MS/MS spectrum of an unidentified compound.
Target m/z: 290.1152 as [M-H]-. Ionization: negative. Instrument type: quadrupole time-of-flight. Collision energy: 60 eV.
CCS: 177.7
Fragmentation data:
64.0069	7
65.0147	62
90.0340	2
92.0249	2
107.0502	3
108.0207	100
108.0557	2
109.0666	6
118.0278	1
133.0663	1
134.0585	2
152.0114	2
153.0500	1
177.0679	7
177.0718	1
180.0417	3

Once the [M-H]- adduct is accounted for, M = 290.1152 + 1.0073 = 291.1225 Da.
24 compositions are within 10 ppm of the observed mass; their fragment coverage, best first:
C14H17N3O4 +2.0 ppm, 99%
C8H18N7O3P +5.5 ppm, 99%
C11H18FN3O5 -2.0 ppm, 98%
C12H22NO5P -3.7 ppm, 98%
C13H22ClNO4 -4.3 ppm, 96%
Coverage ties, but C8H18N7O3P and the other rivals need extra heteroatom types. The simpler C14H17N3O4 is right (+2.0 ppm; RDBE 8).
My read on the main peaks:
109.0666 C7H9O-, loss of C7H7N3O3
108.0207 C4H2N3O-, loss of C10H14O3
65.0147 C3HN2-, loss of C11H15NO4
64.0069 C3N2-, loss of C11H16NO4
Fragment-to-structure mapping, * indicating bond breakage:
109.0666 *c1oc(CC)cc1C
65.0147 *c1cc(*)[nH]n1
64.0069 *c1cc(*)[nH]n1
Identification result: ethyl 5-(5-ethyl-3-methylfuran-2-amido)-1H-pyrazole-3-carboxylate (C14H17N3O4) with SMILES CCc1cc(C)c(C(=O)Nc2cc(C(=O)OCC)n[nH]2)o1.
